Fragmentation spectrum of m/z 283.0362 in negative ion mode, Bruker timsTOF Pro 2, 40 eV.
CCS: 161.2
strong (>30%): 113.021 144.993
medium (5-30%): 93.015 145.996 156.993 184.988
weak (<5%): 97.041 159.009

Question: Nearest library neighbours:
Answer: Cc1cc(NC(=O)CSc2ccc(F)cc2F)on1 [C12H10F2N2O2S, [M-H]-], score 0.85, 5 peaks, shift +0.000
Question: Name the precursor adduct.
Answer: [M-H]-
Question: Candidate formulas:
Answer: C12H10F2N2O2S (+1.3 ppm), C7H13FN4O3S2 (+7.6 ppm), C9H14FO7P (-9.3 ppm); 52 CHNOPSFCl formulas within 10 ppm
Question: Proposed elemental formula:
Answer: C12H10F2N2O2S
Question: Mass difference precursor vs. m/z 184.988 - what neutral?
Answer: C4H6N2O
Question: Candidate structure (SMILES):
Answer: Cc1cc(NC(=O)CSc2ccc(F)c(F)c2)on1
Question: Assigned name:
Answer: 2-[(3,4-difluorophenyl)sulfanyl]-N-(3-methyl-1,2-oxazol-5-yl)acetamide
